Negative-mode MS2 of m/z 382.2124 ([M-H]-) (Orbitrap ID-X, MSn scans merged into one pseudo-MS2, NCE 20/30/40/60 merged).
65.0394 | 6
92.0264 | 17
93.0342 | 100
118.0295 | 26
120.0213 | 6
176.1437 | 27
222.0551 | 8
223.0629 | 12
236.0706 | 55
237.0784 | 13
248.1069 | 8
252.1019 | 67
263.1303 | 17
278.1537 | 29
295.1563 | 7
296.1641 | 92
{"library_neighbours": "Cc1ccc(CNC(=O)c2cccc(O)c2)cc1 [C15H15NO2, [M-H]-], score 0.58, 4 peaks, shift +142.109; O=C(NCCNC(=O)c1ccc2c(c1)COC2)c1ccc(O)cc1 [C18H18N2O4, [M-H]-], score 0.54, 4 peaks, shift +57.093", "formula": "C22H29N3O3", "fragments": "296.1641 C19H22NO2-; 278.1537 C19H20NO-; 252.1019 C16H14NO2-; 176.1437 C12H18N-; 93.0342 C6H5O-", "smiles": "CC(Oc1ccc(C(=O)Nc2c(C(C)C)cccc2C(C)C)cc1)C(=O)NN"}
